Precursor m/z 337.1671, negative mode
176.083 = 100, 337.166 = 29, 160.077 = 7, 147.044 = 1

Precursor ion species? [M-H]-
Deduce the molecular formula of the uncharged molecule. C19H22N4O2
Major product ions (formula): 176.083 C9H10N3O-; 160.077 C10H10NO-
SMILES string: CN1C(=O)CCc2cc(C(=O)Nc3cc(C4CCCC4)[nH]n3)ccc21
Instrument: Bruker timsTOF Pro 2
Energy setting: 40 eV
CCS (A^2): 215.8
